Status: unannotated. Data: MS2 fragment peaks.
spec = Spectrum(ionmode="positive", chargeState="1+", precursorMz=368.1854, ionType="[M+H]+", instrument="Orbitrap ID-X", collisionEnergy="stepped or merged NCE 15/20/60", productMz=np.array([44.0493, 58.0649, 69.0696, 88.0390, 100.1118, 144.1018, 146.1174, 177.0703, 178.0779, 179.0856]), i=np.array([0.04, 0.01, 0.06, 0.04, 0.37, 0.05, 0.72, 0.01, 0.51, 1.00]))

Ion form [M+H]+; neutral M computed as 368.1854 - 1.0073 = 367.1781.
With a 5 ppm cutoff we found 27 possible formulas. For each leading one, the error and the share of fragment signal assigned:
C12H23F2N7O4 +0.4 ppm, 81%
C22H25NO4 -0.6 ppm, 100%
C13H27FN5O4P -0.9 ppm, 82%
C23H21N5 -4.3 ppm, 71%
C22H25NO4 is favoured by the fragmentation data (-0.6 ppm; RDBE 11).
So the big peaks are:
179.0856 C14H11+, loss of C8H15NO4
178.0779 C14H10+, loss of C8H16NO4
146.1174 C7H16NO2+, loss of C15H10O2
100.1118 C6H14N+, loss of C16H12O4
69.0696 C5H9+, loss of C17H17NO4
Fragment-to-structure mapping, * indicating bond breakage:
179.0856 *CC1c2ccccc2-c2ccccc21
178.0779 *CC1c2ccccc2-c2ccccc21
146.1174 *N(C)C(C(=O)O)C(C)CC
100.1118 *C(C(C)CC)N(*)C
What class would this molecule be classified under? Carboxylic acids and derivatives / Amino acids, peptides, and analogues
Here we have Fmoc-N-Me-Ile-OH, C22H25NO4, whose SMILES is CCC(C)C(C(=O)O)N(C)C(=O)OCC1c2ccccc2-c2ccccc21.
